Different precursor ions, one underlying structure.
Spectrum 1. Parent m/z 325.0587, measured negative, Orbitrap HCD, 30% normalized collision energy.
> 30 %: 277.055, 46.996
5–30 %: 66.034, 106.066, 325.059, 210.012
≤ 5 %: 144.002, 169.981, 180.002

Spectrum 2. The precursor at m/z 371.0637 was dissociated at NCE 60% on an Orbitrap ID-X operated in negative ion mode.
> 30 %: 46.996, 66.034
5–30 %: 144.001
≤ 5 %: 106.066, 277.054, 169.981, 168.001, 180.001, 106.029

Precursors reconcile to 326.0660 from 325.0587 as [M-H]-; 326.0655 from 371.0637 as [M+HCOO]-.
Formula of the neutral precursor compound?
C15H16ClFN2OS
Can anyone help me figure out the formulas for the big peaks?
from the [M-H]- precursor, 277.055 C14H11ClFN2O-; 210.012 C10H6ClFNO-; 106.066 C7H8N-; 66.034 C4H4N-; 46.996 CH3S-
Proposed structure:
CSCCC(C(=O)Nc1ccc(F)c(Cl)c1)n1cccc1
